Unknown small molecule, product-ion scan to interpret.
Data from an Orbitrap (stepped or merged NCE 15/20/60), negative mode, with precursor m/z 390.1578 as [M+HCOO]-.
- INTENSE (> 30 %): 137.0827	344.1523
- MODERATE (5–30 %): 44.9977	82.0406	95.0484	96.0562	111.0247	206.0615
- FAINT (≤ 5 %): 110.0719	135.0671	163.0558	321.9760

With [M+HCOO]- as the ion type, we get M = 390.1578 - 44.9982 = 345.1596.
Candidate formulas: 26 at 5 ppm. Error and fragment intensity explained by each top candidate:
C12H21ClFN9 +1.0 ppm, 98%
C17H20FN5O2 -1.5 ppm, 99%
C20H19N5O +1.8 ppm, 99%
Tie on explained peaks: C17H20FN5O2 vs C20H19N5O. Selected C17H20FN5O2 at -1.5 ppm, RDBE 10.
Product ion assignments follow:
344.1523 C17H19FN5O2-, loss of formic acid from the adduct (CH2O2)
137.0827 C6H9N4-, loss of C12H12FNO4
135.0671 C6H7N4-, loss of C12H14FNO4
111.0247 C6H4FO-, loss of C12H17N5O3
96.0562 C4H6N3-, loss of C14H15FN2O4
95.0484 C4H5N3-, loss of C14H16FN2O4
82.0406 C3H4N3-, loss of C15H17FN2O4
Give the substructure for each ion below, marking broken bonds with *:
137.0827 *N1CCn2nc(C)nc2C1
135.0671 *N1CCn2nc(C)nc2C1
111.0247 *Oc1cc(F)ccc1*
82.0406 *c1nc(C)nn1*
Note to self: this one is Cc1nc2n(n1)CCN(C(=O)NC1CCCOc3cc(F)ccc31)C2, C17H20FN5O2.
